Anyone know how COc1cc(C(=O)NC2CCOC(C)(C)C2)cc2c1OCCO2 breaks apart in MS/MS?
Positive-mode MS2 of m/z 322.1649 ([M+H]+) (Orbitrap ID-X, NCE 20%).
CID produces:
- mz: 56.049, rel_int: 3, annotation: C3H6N+
- mz: 69.070, rel_int: 3, annotation: C5H9+
- mz: 95.085, rel_int: 19, annotation: C7H11+
- mz: 113.096, rel_int: 5, annotation: C7H13O+
- mz: 167.070, rel_int: 6, annotation: C9H11O3+
- mz: 193.049, rel_int: 96, annotation: C10H9O4+
- mz: 210.076, rel_int: 100, annotation: C10H12NO4+
- mz: 266.102, rel_int: 9, annotation: C13H16NO5+
- mz: 322.164, rel_int: 8, annotation: C17H24NO5+
